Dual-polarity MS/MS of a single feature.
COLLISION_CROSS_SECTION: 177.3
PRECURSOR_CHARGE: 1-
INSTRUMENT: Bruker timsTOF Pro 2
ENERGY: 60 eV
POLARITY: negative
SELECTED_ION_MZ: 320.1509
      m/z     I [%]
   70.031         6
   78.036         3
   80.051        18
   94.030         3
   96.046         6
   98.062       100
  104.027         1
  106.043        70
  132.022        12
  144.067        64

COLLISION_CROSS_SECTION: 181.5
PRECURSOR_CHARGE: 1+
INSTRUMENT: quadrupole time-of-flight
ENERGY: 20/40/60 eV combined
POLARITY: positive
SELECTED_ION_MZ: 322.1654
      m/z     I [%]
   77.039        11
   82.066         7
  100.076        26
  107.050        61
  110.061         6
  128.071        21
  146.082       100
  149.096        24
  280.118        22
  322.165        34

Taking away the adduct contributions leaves 321.1582 from 320.1509 as [M-H]-, 321.1581 from 322.1654 as [M+H]+.
FORMULA: C17H23NO5
FRAGMENTS: from the [M-H]- precursor, 144.067 C6H10NO3-; 132.022 C8H4O2-; 106.043 C7H6O-; 98.062 C5H8NO-; 80.051 C5H6N-
SMILES: CC(C)Oc1cccc(CC(=O)N2CCCC(O)(C(=O)O)C2)c1
NAME: 3-hydroxy-1-{2-[3-(propan-2-yloxy)phenyl]acetyl}piperidine-3-carboxylic acid
